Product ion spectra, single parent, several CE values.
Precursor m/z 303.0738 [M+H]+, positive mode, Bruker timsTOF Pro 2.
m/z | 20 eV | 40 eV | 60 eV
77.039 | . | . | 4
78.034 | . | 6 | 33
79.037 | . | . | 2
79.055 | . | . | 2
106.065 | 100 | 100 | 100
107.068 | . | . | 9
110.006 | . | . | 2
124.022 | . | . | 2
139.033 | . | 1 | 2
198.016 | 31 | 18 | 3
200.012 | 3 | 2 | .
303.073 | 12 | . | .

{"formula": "C14H14N4S2", "smiles": "Cn1c(SCCc2ccccn2)nnc1-c1cccs1"}
